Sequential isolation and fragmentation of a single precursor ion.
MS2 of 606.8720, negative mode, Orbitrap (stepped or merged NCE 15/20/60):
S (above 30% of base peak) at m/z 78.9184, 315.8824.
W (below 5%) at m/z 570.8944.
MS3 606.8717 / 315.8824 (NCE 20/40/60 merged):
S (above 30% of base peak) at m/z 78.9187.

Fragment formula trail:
C16H8Br2ClF6N6O-, minus C9H4ClF6NO gives C7H4Br2N5-
ADDUCT	[M+Cl]-
FORMULA	C16H8Br2F6N6O
SMILES	O=C(Nc1cc(C(F)(F)F)cc(C(F)(F)F)c1)Nc1c(Br)cc(Br)cc1-c1nn[nH]n1
